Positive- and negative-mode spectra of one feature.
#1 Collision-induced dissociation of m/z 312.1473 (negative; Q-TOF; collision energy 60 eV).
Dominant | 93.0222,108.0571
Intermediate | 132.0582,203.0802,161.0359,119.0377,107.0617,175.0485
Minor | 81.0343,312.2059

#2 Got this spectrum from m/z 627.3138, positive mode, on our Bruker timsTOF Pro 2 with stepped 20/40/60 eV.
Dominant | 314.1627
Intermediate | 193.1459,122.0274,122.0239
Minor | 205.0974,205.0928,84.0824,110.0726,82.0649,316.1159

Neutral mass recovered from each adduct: 313.1546 from 312.1473 as [M-H]-, 313.1533 from 627.3138 as [2M+H]+.
Formula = C16H19N5O2
Fragments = from the [M-H]- precursor, 161.0359 C8H5N2O2-; 132.0582 C7H6N3-; 108.0571 C5H6N3-; 107.0617 C6H7N2-; 81.0343 C5H5O-
Smiles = C1CN(C(=O)c2ccc(O)nc2)CCC1Nc1ccc(C)nn1
